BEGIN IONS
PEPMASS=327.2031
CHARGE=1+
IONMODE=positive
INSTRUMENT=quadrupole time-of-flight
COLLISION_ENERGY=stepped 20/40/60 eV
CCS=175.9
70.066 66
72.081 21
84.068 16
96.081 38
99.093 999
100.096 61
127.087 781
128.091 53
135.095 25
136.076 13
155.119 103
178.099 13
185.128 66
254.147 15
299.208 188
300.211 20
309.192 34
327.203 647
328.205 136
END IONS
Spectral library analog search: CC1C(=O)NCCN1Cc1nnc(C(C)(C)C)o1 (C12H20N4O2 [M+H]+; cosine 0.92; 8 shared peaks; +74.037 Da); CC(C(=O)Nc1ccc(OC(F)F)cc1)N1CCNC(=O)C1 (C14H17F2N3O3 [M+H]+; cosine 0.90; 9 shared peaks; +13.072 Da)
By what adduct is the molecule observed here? [M+H]+
Formula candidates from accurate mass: C15H26N4O4 (+1.3 ppm), C10H27ClN8O2 (+3.9 ppm), C14H31ClN2O4 (-4.3 ppm), C15H29ClF2N2O (+6.7 ppm); 25 CHNOPSFCl formulas within 10 ppm
Molecular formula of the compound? C15H26N4O4
Key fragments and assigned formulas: 299.208 C14H27N4O3+, 155.119 C8H15N2O+, 127.087 C6H11N2O+, 99.093 C5H11N2+, 70.066 C4H8N+
Total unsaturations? 5
Structure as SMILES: CNC(=O)CC1(O)CCCN(C(=O)CN2CCN(C)C(=O)C2)C1
Substance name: 2-{3-hydroxy-1-[2-(4-methyl-3-oxopiperazin-1-yl)acetyl]piperidin-3-yl}-N-methylacetamide
